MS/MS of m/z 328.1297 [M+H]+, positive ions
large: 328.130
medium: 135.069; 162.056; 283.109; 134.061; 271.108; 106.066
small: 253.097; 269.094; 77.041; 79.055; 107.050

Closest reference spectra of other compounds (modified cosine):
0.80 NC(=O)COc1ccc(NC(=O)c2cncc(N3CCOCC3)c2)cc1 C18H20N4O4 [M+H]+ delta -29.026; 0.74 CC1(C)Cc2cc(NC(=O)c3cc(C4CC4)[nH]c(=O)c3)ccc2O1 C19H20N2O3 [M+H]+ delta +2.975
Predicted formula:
C17H17N3O4
Peak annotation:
283.109 C16H15N2O3+; 162.056 C9H8NO2+; 135.069 C8H9NO+
Functional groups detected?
amide, benzene ring, pyridine
Inferred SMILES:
NC(=O)COc1ccc(NC(=O)c2cc(C3CC3)[nH]c(=O)c2)cc1
MS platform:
Bruker timsTOF Pro 2
Which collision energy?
20/40/60 eV combined
CCS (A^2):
175.8
